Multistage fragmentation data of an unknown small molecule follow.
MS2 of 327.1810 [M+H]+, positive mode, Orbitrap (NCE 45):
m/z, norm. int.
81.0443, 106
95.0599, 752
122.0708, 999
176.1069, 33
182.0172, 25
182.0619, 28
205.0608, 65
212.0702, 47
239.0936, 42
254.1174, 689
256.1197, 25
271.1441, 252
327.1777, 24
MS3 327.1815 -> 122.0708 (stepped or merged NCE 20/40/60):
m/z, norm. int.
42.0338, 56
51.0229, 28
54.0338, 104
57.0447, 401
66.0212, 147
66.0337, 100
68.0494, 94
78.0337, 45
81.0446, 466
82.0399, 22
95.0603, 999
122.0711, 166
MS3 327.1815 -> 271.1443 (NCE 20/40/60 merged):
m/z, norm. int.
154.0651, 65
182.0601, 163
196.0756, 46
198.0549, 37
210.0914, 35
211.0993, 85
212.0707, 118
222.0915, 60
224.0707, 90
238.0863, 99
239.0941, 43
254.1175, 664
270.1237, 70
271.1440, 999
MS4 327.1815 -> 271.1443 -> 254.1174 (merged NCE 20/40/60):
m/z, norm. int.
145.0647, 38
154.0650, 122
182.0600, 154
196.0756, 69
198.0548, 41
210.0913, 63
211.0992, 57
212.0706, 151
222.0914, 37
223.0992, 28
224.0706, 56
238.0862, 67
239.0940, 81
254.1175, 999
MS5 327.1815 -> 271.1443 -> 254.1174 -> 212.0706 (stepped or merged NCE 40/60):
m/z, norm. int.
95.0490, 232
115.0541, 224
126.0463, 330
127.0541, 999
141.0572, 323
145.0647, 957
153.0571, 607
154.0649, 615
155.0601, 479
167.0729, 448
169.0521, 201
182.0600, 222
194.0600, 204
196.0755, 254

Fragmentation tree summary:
C18H23N4O2+ -(C12H15NO2)-> C6H8N3+
C18H23N4O2+ -(C2H4N2)-> C16H19N2O2+ -(H3N)-> C16H16NO2+ -(C3H6)-> C13H10NO2+
{"formula": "C18H22N4O2", "smiles": "CNc1nc(C)cc(C(=O)N2CCCCc3c(OC)cccc32)n1"}
